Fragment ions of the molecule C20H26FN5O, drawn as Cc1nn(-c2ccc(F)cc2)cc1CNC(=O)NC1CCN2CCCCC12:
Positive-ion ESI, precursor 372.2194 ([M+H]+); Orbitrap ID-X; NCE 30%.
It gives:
124.1118:16[C8H14N+] 141.1384:100[C8H17N2+] 145.0646:7 167.1179:12[C9H15N2O+] 177.0823:7[C10H10FN2+] 189.0823:47[C11H10FN2+] 196.1443:3[C10H18N3O+] 372.2205:4[C20H27FN5O+]
